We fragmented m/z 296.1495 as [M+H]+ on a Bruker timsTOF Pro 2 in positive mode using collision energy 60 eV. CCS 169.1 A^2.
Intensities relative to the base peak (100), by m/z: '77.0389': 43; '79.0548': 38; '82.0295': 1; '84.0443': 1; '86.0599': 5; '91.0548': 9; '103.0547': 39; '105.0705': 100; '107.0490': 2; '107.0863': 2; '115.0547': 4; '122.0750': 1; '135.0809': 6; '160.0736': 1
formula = C15H21NO5
smiles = COC(=O)C(C)(O)CNC(=O)COc1cc(C)ccc1C
